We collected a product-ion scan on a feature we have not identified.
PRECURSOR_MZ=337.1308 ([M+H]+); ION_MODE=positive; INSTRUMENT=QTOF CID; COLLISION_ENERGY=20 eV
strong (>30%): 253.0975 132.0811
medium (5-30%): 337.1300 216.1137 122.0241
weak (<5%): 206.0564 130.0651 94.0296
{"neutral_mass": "336.1222", "precursor_ion": "C18H17N4O3+", "fragments": "253.0975 C15H13N2O2+, 216.1137 C12H14N3O+, 132.0811 C9H10N+, 122.0241 C6H4NO2+", "formula": "C18H16N4O3", "name": "2-[3-(5-methyl-1,3,4-oxadiazol-2-yl)-1,2,3,4-tetrahydroisoquinoline-2-carbonyl]pyridin-3-ol", "smiles": "Cc1nnc(C2Cc3ccccc3CN2C(=O)c2ncccc2O)o1"}
